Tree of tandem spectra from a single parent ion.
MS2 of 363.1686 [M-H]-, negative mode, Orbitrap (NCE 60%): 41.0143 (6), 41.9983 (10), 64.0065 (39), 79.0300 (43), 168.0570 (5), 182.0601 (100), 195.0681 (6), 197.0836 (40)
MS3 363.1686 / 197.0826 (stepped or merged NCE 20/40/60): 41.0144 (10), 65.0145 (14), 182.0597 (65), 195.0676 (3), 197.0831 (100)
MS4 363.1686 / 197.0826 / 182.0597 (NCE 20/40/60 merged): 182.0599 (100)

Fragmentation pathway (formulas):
C18H19N8O-, minus C7H10N4O gives C11H9N4-, minus CH3 gives C10H6N4-
Q: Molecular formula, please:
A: C18H20N8O
Q: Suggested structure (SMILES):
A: Cc1c(C(=O)Nc2[nH]nc3c2c(-c2ccccc2)nn3C)nnn1C(C)C
